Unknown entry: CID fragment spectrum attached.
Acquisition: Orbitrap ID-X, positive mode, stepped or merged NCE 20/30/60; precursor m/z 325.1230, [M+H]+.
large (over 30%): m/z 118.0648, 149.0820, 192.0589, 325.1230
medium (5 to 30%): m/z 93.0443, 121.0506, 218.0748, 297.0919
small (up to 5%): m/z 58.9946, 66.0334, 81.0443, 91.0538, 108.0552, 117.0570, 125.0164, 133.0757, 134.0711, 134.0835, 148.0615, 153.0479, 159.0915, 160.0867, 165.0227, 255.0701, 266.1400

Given [M+H]+, one obtains M = 325.1230 - 1.0073 = 324.1157 Da.
30 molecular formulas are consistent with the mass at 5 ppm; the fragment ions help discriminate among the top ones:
C16H16N6S 0.0 ppm, 100%
C15H18ClFN4O +1.3 ppm, 97%
C14H18FN4O2P +1.8 ppm, 97%
C13H17FN6OS -3.5 ppm, 99%
Fragment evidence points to C16H16N6S; deviation 0.0 ppm, 12 rings plus double bonds.
Consistent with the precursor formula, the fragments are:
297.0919 C14H13N6S+, loss of ethylene (C2H4)
93.0443 C5H5N2+, loss of C11H12N4S
81.0443 C4H5N2+, loss of C12H12N4S
66.0334 C4H4N+, loss of C12H13N5S
For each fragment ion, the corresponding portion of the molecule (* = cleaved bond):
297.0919 *n1nc(C)cc1-c1nn2c(-c3ccc(C)cc3)nnc2s1
81.0443 *c1cc(C)nn1*
The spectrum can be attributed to 6-(1-ethyl-3-methyl-1H-pyrazol-5-yl)-3-(4-methylphenyl)[1,2,4]triazolo[3,4-b][1,3,4]thiadiazole, C16H16N6S, CCn1nc(C)cc1-c1nn2c(-c3ccc(C)cc3)nnc2s1.
